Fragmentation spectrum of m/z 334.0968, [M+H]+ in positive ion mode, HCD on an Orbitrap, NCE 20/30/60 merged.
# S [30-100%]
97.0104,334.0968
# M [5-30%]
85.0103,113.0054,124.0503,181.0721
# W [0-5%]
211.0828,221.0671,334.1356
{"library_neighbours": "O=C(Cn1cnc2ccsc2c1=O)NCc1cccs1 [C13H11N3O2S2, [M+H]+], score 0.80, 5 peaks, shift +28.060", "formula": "C14H15N5O3S", "smiles": "s1ccc(CNC(=O)Cn2cnc3c2c(=O)n(C)c(=O)n3C)c1"}
